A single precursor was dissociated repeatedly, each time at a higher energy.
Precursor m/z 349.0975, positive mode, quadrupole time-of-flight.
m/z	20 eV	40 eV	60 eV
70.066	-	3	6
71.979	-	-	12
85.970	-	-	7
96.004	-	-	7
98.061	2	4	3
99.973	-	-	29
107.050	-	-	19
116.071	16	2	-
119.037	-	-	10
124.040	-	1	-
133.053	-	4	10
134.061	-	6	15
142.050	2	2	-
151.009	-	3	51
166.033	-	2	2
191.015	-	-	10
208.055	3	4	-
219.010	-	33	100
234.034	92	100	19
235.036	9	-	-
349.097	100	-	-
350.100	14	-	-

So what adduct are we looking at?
[M+H]+
Main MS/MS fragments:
234.034 C10H8N3O2S+, 151.009 C5H3N4S+, 116.071 C5H10NO2+, 107.050 C7H7O+
Predicted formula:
C15H16N4O4S
What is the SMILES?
COc1ccccc1-c1nnc(NC(=O)N2CCC(C(=O)O)C2)s1
What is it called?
1-{[5-(2-methoxyphenyl)-1,3,4-thiadiazol-2-yl]carbamoyl}pyrrolidine-3-carboxylic acid
